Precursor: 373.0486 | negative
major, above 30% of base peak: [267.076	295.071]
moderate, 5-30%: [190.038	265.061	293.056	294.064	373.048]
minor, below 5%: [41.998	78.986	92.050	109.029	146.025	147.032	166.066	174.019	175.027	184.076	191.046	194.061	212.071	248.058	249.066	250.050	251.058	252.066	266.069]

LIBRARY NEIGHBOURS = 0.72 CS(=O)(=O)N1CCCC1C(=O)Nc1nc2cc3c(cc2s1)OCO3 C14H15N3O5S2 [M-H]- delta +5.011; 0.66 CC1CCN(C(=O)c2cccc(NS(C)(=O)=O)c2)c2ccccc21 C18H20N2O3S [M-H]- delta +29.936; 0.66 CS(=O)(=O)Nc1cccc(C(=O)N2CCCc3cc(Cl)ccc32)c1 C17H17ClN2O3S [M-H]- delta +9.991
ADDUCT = [M-H]-
FORMULA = C17H14N2O6S
FRAGMENTS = 295.071 C16H11N2O4-; 294.064 C16H10N2O4-; 293.056 C16H9N2O4-; 267.076 C15H11N2O3-; 265.061 C15H9N2O3-; 191.046 C9H7N2O3-; 174.019 C9H4NO3-; 41.998 CNO-
CLASS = Benzopyrans / 1-benzopyrans
NAME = Iguratimod
SMILES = CS(=O)(=O)Nc1cc2occ(NC=O)c(=O)c2cc1Oc1ccccc1
INSTRUMENT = Orbitrap ID-X, MSn scans merged into one pseudo-MS2
COLLISION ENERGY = stepped or merged NCE 20/30/40/60
